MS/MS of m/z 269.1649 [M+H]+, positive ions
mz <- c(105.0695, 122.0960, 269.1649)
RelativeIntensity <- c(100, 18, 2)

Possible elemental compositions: C17H20N2O (+0.2 ppm), C9H22ClFN6 (-0.8 ppm), C7H18F2N8O (+1.7 ppm); 5 CHNOPSFCl formulas within 5 ppm. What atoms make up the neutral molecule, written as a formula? C17H20N2O. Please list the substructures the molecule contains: urea; benzene ring. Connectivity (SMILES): O=C(NCCc1ccccc1)NCCc1ccccc1. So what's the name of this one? 1,3-Diphenethylurea. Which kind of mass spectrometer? Orbitrap ID-X. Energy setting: 30% (normalized).
